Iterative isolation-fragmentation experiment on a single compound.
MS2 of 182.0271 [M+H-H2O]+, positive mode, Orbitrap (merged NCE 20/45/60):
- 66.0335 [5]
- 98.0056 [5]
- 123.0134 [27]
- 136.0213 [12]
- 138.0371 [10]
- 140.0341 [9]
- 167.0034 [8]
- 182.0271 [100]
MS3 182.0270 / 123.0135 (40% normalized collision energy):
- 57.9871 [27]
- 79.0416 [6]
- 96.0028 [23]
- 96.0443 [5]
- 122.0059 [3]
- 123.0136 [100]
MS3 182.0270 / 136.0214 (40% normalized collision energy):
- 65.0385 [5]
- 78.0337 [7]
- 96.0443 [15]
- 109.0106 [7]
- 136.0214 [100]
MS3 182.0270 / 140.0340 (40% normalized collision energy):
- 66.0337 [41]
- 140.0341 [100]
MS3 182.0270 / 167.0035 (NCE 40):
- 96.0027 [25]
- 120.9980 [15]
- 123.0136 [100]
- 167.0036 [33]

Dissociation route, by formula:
C8H8NO2S+, minus C2H3O2 gives C6H5NS+
C8H8NO2S+, minus CH2O2 gives C7H6NS+
C8H8NO2S+, minus CH3 gives C7H5NO2S+
- Best-fit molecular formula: C8H9NO3S
- Which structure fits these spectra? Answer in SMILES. O=C(O)c1cnc(C2CCCO2)s1
